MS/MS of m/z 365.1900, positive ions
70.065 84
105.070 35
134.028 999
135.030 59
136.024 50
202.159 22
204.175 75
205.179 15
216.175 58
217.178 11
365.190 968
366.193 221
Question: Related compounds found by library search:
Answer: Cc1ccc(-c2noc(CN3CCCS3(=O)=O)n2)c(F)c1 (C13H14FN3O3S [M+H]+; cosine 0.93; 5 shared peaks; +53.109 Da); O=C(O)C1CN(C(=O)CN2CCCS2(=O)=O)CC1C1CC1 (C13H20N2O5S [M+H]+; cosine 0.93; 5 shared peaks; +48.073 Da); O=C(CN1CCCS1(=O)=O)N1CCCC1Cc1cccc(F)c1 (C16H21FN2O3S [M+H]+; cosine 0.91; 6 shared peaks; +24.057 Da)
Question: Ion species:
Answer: [M+H]+
Question: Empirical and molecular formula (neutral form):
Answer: C19H28N2O3S
Question: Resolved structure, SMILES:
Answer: N1(C(=O)CN2CCCS2(=O)=O)CCC(CCc2ccc(C)cc2)CC1
Question: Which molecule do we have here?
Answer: 2-(2-{4-[2-(4-methylphenyl)ethyl]piperidin-1-yl}-2-oxoethyl)-1lambda6,2-thiazolidine-1,1-dione
Question: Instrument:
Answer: Bruker timsTOF Pro 2
Question: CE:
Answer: 20/40/60 eV combined
Question: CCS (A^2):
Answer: 195.0
